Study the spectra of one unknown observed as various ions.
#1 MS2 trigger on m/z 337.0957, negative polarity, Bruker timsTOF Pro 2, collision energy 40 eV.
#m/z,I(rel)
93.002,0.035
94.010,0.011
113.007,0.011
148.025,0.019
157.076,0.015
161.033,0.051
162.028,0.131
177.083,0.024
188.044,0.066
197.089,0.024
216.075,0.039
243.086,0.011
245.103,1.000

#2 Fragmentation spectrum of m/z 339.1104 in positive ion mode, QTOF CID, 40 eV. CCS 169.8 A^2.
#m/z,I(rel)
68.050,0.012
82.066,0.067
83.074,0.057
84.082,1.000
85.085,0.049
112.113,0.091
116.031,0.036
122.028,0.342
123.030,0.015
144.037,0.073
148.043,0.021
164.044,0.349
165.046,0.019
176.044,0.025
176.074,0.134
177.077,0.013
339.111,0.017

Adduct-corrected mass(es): 338.1030 from 337.0957 as [M-H]-; 338.1031 from 339.1104 as [M+H]+.
FORMULA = C12H17F3N4O2S
FRAGMENTS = from the [M+H]+ precursor, 176.074 C7H14NO2S+, 164.044 C5H5F3N3+, 122.028 C3H8NO2S+, 84.082 C5H10N+, 82.066 C5H8N+
SMILES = CCS(=O)(=O)N1CCC(Nc2ccc(C(F)(F)F)nn2)CC1
